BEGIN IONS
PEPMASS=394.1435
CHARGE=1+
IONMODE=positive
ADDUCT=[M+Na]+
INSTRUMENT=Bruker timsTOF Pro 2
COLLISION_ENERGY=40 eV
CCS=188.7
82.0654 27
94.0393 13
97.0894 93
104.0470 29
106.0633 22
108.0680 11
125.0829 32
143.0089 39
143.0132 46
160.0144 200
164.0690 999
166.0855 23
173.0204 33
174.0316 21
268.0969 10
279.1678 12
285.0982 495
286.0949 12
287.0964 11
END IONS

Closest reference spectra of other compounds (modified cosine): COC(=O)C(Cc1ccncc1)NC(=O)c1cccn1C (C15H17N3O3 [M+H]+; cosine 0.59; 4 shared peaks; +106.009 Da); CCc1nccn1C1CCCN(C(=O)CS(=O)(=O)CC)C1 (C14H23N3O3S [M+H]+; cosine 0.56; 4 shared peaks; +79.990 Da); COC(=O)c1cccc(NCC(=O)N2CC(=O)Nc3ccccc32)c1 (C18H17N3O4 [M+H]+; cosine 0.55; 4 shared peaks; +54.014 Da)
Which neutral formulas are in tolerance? C21H22FNO4 (+2.7 ppm), C19H27F2NS2 (-2.7 ppm), C14H25N7OS2 (-5.2 ppm), C19H30ClNS2 (+9.3 ppm), C11H26ClN7O3S (+9.8 ppm); 74 CHNOPSFCl formulas within 10 ppm
Anyone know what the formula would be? C21H22FNO4
Ion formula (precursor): C21H22FNNaO4+
Major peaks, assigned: 285.0982 C14H16NNaO4+; 164.0690 C7H11NNaO2+; 97.0894 C6H11N+
What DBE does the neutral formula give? 11
Translate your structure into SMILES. Fc1ccc(COc2ccccc2C(=O)OCC(=O)N2CCCCC2)cc1
